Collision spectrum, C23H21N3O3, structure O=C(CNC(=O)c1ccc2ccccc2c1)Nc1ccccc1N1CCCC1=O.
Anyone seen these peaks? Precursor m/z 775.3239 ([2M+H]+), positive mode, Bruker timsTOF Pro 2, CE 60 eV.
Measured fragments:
155.051,0.50 C11H7O+
159.094,0.09
177.104,1.00 C10H13N2O+
178.098,0.06 C9H12N3O+
184.072,0.02
184.076,0.04 C12H10NO+
212.070,0.21 C13H10NO2+
CCS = 266.4
